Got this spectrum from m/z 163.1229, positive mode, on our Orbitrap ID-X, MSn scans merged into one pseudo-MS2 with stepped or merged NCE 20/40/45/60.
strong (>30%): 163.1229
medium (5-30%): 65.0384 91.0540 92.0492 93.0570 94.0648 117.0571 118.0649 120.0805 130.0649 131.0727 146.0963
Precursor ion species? [M+H]+. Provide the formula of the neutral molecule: C10H14N2. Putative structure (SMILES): c1cncc(C2CCCCN2)c1. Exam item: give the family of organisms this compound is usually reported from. Solanaceae.
